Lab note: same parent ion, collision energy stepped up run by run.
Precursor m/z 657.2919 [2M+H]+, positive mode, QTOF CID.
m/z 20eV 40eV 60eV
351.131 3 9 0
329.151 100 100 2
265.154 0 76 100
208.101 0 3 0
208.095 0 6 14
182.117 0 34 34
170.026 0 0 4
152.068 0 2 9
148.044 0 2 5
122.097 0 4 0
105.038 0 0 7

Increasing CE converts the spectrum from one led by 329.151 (C13H24F3N2O2S+) to one led by 265.154 (C12H23F2N2S+).
Note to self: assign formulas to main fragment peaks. 329.151 C13H24F3N2O2S+; 265.154 C12H23F2N2S+; 208.095 C9H13F3NO+. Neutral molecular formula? C13H23F3N2O2S. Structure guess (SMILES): CC(CS(C)=O)NC(=O)N1CCC(C(F)(F)F)C(C)(C)C1.
